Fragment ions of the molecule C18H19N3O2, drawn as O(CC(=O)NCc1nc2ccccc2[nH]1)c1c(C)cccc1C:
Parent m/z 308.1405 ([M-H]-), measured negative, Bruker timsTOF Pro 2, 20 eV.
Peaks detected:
m/z 308.140:100 | 178.088:74 | 121.066:68 | 186.067:60 | 146.073:26 | 250.136:22 | 144.057:13 | 131.061:7 | 120.082:4 | 187.051:3 | 130.053:3 | 156.057:3
